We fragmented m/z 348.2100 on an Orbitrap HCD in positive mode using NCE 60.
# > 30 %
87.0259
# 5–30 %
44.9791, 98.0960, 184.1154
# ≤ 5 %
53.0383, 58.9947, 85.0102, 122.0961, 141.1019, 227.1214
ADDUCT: [M+H]+
NEUTRAL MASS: 347.2031
PRECURSOR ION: C19H30N3OS+
FRAGMENTS: 98.0960 C6H12N+, 87.0259 C4H7S+, 44.9791 CHS+
FORMULA: C19H29N3OS
RDBE: 7
GROUPS: tertiary amine, urea, thioether, benzene ring, piperidine
SMILES: Cc1ccc(NC(=O)NCC2CCN(C3CCSC3)CC2)cc1C
